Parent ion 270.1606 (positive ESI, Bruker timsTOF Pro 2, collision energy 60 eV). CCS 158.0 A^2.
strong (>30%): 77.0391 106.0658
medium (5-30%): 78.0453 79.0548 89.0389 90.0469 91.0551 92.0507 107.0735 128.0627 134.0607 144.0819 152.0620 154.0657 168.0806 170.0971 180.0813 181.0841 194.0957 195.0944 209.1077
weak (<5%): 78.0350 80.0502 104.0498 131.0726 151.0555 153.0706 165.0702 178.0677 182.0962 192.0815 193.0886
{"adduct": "[M+H]+", "formula": "C16H19N3O", "smiles": "c1(CNC)cccc(NC(=O)Cc2ccc(C)nc2)c1"}
